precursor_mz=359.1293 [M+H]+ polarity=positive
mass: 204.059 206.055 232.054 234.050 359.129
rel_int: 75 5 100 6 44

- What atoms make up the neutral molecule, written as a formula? C16H18N6O2S
- Deduced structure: Cc1noc(C(C)NC(=O)C2CCCN2c2ncnc3sccc23)n1
- Instrument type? Bruker timsTOF Pro 2
- Which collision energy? 20 eV
- CCS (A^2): 182.3
